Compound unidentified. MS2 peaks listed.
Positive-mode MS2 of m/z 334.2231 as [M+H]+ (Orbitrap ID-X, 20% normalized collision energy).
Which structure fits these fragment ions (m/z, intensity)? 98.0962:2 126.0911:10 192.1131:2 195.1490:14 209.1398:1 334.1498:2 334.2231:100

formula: C17H27N5O2
groups: amide; tertiary amine; aniline nitrogen; piperidine; pyrrolidine
smiles: CN1CCCC(C(=O)N2CCC(Oc3ccc(N(C)C)nn3)C2)C1
